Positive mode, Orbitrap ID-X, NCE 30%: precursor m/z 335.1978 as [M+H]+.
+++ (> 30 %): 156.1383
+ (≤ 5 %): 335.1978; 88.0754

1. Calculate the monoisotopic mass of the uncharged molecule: 334.1893
2. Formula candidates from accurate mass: C19H22N6 (-0.2 ppm), C11H26N8O2S (+1.7 ppm), C18H32ClFS (+2.4 ppm), C18H26N2O4 (+3.8 ppm), C16H28F2N2OS (+4.4 ppm); 14 CHNOPSFCl formulas within 5 ppm
3. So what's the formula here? C18H26N2O4
4. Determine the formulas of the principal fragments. 156.1383 C9H18NO+
5. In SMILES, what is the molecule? CC(C)C1CN(C(C)C(=O)NCc2ccc(C(=O)O)cc2)CCO1
